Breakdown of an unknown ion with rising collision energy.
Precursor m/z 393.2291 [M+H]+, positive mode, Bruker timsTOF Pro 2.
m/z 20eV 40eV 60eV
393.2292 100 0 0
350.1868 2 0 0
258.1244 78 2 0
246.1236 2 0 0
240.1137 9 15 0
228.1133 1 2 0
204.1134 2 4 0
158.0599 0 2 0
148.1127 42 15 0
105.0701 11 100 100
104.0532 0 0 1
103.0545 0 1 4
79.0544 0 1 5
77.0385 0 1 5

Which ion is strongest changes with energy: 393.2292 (C23H29N4O2+) at the low end, 105.0701 (C8H9+) at the high end.
FRAGMENTS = 258.1244 C14H16N3O2+, 240.1137 C14H14N3O+, 148.1127 C10H14N+, 105.0701 C8H9+
FORMULA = C23H28N4O2
NAME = N-(1,5-dimethyl-3-oxo-2-phenyl-2,3-dihydro-1H-pyrazol-4-yl)-3-{methyl[(4-methylphenyl)methyl]amino}propanamide
SMILES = Cc1ccc(CN(C)CCC(=O)Nc2c(C)n(C)n(-c3ccccc3)c2=O)cc1
